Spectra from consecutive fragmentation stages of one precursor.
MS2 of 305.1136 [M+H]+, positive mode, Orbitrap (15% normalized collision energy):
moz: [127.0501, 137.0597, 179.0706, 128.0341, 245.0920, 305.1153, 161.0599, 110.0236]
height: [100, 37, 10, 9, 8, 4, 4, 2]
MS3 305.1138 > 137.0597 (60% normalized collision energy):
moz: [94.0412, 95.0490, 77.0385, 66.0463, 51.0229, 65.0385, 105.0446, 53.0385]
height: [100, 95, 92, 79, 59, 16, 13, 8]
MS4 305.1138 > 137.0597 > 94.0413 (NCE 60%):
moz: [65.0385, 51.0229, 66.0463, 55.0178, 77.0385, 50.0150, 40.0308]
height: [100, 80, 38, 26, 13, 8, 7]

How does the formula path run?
C15H17N2O5+ -(C7H8N2O3)-> C8H9O2+ -(C2H3O)-> C6H6O+
Neutral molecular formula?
C15H16N2O5
Report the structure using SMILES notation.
COc1cccc(C(CC(=O)O)NC(=O)c2ncoc2C)c1
